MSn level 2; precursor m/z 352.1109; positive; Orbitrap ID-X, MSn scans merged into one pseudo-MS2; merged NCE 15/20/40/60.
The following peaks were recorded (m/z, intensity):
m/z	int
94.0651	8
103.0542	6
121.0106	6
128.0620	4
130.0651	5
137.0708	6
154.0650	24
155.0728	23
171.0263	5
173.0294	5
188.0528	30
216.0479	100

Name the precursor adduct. [M+H]+. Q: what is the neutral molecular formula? C19H17N3O2S. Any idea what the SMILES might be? NC(=O)c1cccc(NC(=O)c2c(-n3cccc3)sc3c2CCC3)c1.
